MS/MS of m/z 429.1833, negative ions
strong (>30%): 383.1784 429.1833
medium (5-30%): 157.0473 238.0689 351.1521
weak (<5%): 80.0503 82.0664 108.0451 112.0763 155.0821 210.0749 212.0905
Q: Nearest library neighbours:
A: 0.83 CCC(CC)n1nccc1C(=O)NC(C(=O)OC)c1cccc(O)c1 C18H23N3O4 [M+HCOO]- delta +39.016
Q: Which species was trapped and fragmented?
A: [M+HCOO]-
Q: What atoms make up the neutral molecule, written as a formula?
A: C19H26F2N2O4
Q: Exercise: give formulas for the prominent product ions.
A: 383.1784 C19H25F2N2O4-; 351.1521 C18H21F2N2O3-; 157.0473 C8H7F2O-
Q: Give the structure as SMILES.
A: COC1(CNC(=O)NC2CCCc3cc(OC(F)F)ccc32)CCOCC1
Q: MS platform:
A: Bruker timsTOF Pro 2
Q: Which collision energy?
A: 20/40/60 eV combined
Q: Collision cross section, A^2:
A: 203.6
